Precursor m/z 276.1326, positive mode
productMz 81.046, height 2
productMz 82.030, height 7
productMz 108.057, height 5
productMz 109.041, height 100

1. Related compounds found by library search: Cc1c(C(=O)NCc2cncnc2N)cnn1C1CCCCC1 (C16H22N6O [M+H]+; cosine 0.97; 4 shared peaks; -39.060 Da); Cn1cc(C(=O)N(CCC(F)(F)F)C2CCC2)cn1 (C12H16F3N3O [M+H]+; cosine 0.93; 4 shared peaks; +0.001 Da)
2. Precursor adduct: [M+H]+
3. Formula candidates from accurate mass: C8H18N7O2P (-2.3 ppm), C12H16F3N3O (+2.8 ppm), C9H17N5O5 (+8.6 ppm); 16 CHNOPSFCl formulas within 10 ppm
4. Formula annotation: C12H16F3N3O
5. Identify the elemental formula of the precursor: C12H17F3N3O+
6. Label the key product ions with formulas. 109.041 C5H5N2O+
7. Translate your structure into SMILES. Cn1cc(C(=O)N(CCC(F)(F)F)CC2CC2)cn1
8. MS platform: Bruker timsTOF Pro 2
9. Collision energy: 60 eV
10. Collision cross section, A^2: 156.7
